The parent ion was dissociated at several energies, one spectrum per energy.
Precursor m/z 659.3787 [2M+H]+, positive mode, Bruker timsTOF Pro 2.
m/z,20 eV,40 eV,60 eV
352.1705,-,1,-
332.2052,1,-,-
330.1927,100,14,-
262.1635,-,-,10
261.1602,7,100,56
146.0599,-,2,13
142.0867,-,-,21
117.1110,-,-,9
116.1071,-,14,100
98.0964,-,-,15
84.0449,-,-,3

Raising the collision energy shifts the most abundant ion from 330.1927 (C17H24N5O2+) to 116.1071 (C6H14NO+).
1. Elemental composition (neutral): C17H23N5O2
2. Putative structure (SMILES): CC1CN(C(=O)NCc2ccc(Cn3cncn3)cc2)CC(C)O1
